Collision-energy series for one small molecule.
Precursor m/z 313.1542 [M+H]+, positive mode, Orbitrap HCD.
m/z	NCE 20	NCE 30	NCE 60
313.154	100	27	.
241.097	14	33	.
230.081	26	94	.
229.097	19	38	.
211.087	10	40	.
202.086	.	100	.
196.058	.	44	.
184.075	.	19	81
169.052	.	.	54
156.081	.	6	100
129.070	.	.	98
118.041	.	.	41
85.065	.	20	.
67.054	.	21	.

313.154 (C18H21N2O3+) rules the low-energy spectrum, and 156.081 (C11H10N+) rules the high-energy one.
FRAGMENTS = 241.097 C14H13N2O2+; 229.097 C13H13N2O2+; 211.087 C13H11N2O+; 184.075 C12H10NO+; 169.052 C11H7NO+; 156.081 C11H10N+; 85.065 C5H9O+; 67.054 C5H7+
FORMULA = C18H20N2O3
SMILES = COc1ccccc1-c1ccc(C(=O)NC2CCOCC2)nc1
